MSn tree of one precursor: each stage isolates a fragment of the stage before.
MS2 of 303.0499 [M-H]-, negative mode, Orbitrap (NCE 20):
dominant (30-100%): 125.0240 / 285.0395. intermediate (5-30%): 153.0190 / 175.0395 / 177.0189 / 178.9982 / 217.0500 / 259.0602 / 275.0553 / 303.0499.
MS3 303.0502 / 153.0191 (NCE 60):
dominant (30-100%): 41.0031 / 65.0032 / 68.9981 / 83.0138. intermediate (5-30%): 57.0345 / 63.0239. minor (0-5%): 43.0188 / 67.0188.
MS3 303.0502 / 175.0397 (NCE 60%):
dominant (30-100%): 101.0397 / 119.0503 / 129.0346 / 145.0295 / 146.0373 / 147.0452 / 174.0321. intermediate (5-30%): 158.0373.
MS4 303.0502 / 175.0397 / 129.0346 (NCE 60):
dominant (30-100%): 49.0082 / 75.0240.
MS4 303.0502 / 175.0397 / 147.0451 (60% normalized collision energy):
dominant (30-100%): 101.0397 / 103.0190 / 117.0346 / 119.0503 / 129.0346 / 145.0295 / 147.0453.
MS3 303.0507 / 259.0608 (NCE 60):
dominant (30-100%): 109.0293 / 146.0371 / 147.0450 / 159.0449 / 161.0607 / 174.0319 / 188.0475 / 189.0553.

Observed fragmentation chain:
C15H11O7-, minus C8H6O3 gives C7H5O4-
C15H11O7-, minus CO2 gives C14H11O5-
{"formula": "C15H12O7", "name": "Taxifolin", "smiles": "O=C1c2c(O)cc(O)cc2OC(c2ccc(O)c(O)c2)C1O", "reported_from": "Silybum marianum, Pinus sylvestris, Acacia mearnsii, Acacia carneorum and 125 more"}
